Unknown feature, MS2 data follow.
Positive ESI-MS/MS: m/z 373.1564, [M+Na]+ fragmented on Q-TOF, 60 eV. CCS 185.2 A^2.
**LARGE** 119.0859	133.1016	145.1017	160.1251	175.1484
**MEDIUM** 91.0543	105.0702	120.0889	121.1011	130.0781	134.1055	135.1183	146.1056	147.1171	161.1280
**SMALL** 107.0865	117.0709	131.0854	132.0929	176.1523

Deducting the [M+Na]+ adduct from the precursor gives 373.1564 - 22.9892 = 350.1672 Da.
formula_candidates=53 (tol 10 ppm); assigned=C18H26N2O3S; error=+2.2 ppm; rdbe=7
Interpretation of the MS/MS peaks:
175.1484 C13H19+, loss of C5H7N2NaO3S
160.1251 C12H16+, loss of C6H10N2NaO3S
147.1171 C11H15+, loss of C7H11N2NaO3S
145.1017 C11H13+, loss of C7H13N2NaO3S
119.0859 C9H11+, loss of C9H15N2NaO3S
105.0702 C8H9+, loss of C10H17N2NaO3S
91.0543 C7H7+, loss of C11H19N2NaO3S; benzyl/tropylium
ID: o1c(C)nnc1C(C)S(=O)(=O)Cc1c(C)cc(C(C)(C)C)cc1C  FORMULA: C18H26N2O3S
